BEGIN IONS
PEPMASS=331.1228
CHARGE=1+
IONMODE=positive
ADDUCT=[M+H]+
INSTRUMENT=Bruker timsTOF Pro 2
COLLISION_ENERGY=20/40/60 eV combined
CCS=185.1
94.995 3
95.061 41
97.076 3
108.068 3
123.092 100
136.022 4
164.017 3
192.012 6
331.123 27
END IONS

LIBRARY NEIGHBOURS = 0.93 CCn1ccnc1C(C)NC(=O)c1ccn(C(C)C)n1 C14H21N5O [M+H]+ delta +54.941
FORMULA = C16H18N4O2S
FRAGMENTS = 192.012 C9H6NO2S+; 123.092 C7H11N2+; 95.061 C5H7N2+
RDBE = 10
NAME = N-[1-(1-ethyl-1H-imidazol-2-yl)ethyl]-5-(2-methyl-1,3-thiazol-4-yl)furan-3-carboxamide
SMILES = CCn1ccnc1C(C)NC(=O)c1coc(-c2csc(C)n2)c1
